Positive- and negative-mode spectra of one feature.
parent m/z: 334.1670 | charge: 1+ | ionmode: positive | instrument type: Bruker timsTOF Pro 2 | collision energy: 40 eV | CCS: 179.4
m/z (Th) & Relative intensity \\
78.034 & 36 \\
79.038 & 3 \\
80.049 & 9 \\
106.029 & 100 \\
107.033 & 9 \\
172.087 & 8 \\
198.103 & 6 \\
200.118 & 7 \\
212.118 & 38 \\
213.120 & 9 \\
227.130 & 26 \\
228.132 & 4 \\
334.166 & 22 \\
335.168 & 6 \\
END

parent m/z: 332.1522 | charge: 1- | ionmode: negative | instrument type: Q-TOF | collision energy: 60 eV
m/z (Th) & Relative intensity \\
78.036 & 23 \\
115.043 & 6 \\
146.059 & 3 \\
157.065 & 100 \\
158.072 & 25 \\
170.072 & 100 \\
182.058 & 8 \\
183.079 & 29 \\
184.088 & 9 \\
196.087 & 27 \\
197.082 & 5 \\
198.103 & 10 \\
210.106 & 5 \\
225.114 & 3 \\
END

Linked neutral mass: 333.1597 from 334.1670 as [M+H]+, 333.1595 from 332.1522 as [M-H]-
FORMULA	C19H19N5O
FRAGMENTS	from the [M+H]+ precursor, 227.130 C13H15N4+; 212.118 C13H14N3+; 106.029 C6H4NO+; 80.049 C5H6N+; 78.034 C5H4N+
SMILES	C1CCC(c2nc(-c3ccccc3)n[nH]2)CN1C(=O)c1ccncc1
